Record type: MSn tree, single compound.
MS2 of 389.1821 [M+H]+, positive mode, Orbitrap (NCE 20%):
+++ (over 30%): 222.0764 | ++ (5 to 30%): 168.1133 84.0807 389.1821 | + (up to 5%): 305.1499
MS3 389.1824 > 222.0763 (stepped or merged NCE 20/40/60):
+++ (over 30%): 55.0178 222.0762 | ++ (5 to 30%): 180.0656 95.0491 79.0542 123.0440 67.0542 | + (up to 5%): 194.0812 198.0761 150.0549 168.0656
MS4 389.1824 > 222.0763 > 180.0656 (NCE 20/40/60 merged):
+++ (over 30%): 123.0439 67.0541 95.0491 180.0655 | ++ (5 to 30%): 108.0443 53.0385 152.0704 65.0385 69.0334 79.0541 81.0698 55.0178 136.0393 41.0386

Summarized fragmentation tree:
C19H25N4O5+ -(C8H13N3O)-> C11H12NO4+ -(C2H2O)-> C9H10NO3+
Formula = C19H24N4O5
Smiles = Cc1noc(C2CCCCN2C(=O)CCN2C(=O)C3C4CCC(O4)C3C2=O)n1
